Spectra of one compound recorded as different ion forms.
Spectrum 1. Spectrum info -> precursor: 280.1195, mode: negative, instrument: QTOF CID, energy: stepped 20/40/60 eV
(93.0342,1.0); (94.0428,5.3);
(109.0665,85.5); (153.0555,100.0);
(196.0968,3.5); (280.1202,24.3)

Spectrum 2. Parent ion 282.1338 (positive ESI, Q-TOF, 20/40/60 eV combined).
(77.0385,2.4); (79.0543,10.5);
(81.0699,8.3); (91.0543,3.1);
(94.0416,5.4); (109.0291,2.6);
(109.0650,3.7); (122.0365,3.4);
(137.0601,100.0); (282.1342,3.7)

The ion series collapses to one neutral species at 281.1268 from 280.1195 as [M-H]-; 281.1265 from 282.1338 as [M+H]+.
- Chemical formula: C14H19NO5
- For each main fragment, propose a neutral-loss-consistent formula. from the [M+H]+ precursor, 137.0601 C8H9O2+, 109.0650 C7H9O+, 94.0416 C6H6O+, 81.0699 C6H9+, 79.0543 C6H7+
- Which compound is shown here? 2-{4-[2-(propan-2-yl)furan-3-carbonyl]morpholin-2-yl}acetic acid
- Inferred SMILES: CC(C)c1occc1C(=O)N1CCOC(CC(=O)O)C1
